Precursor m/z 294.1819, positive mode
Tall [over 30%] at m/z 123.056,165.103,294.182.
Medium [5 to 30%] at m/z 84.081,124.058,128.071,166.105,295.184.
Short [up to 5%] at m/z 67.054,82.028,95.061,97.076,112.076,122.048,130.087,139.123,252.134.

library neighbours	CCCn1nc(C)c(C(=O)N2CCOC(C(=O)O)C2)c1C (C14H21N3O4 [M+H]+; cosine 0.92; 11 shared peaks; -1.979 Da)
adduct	[M+H]+
candidate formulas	C15H23N3O3 (+2.3 ppm), C13H28NO4P (-3.3 ppm), C15H23F4N (-7.0 ppm); 13 CHNOPSFCl formulas within 10 ppm
formula	C15H23N3O3
fragments	165.103 C9H13N2O+, 139.123 C8H15N2+, 128.071 C6H10NO2+, 123.056 C6H7N2O+, 84.081 C5H10N+
name	1-(3,5-dimethyl-1-propyl-1H-pyrazole-4-carbonyl)piperidine-3-carboxylic acid
smiles	CCCn1nc(C)c(C(=O)N2CCCC(C(=O)O)C2)c1C
instrument	Bruker timsTOF Pro 2
collision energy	stepped 20/40/60 eV
ccs	168.9
